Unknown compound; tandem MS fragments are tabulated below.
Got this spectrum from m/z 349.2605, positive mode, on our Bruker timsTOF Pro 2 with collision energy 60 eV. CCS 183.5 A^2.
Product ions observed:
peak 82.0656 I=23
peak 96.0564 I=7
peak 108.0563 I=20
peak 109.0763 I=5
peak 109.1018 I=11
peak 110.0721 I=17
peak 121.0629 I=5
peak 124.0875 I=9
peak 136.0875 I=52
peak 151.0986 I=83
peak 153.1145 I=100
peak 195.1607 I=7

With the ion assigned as [M+H]+, the free molecule has mass 349.2605 - 1.0073 = 348.2532.
Entry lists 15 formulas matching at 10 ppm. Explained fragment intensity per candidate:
C19H32N4O2 +2.0 ppm, 100%
C17H37N2O3P -2.7 ppm, 97%
C12H29FN10O +6.4 ppm, 85%
C15H28N10 +9.7 ppm, 100%
Candidates C19H32N4O2 and C15H28N10 share identical fragment coverage; final call C19H32N4O2 (+2.0 ppm, RDBE 6).
Product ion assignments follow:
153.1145 C7H13N4+, loss of C12H20O2
151.0986 C7H11N4+, loss of C12H22O2
136.0875 C7H10N3+, loss of C12H23NO2
108.0563 C5H6N3+, loss of C14H27NO2
82.0656 C5H8N+, loss of C14H25N3O2
The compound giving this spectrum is 4-[4-(propan-2-yl)-4H-1,2,4-triazol-3-yl]-1-[2-(propan-2-yl)oxane-3-carbonyl]piperidine, C19H32N4O2, SMILES CC(C)C1OCCCC1C(=O)N1CCC(c2nncn2C(C)C)CC1.
